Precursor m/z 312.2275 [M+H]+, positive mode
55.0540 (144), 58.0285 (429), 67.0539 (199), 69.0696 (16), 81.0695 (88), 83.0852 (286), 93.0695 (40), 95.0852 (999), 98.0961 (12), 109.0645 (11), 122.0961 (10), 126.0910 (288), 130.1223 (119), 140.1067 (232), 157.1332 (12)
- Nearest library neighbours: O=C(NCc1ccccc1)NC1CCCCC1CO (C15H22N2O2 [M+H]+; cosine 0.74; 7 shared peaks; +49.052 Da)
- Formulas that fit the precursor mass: C11H30ClN7O (+0.6 ppm), C10H30N7O2P (+1.2 ppm), C16H29N3O3 (-2.1 ppm), C9H29N9OS (-4.4 ppm); 7 CHNOPSFCl formulas within 5 ppm
- Suggest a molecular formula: C16H29N3O3
- What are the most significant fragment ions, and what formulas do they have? 126.0910 C7H12NO+; 95.0852 C7H11+; 58.0285 C2H4NO+
- Connectivity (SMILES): CNC(=O)C1CCC(NC(=O)NC2CCCCC2CO)CC1
- Instrument: Orbitrap ID-X
- CE: NCE 60
